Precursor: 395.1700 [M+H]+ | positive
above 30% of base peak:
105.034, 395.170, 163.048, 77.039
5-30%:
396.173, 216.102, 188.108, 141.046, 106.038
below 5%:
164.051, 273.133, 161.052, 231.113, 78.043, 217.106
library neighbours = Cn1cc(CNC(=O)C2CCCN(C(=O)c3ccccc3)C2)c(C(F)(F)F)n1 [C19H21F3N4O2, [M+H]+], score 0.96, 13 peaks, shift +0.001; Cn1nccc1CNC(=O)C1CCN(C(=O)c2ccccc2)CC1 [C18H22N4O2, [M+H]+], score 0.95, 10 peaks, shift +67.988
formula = C19H21F3N4O2
rdbe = 10
smiles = Cn1cc(CNC(=O)C2CCN(C(=O)c3ccccc3)CC2)c(C(F)(F)F)n1
instrument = Bruker timsTOF Pro 2
collision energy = stepped 20/40/60 eV
ccs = 190.7
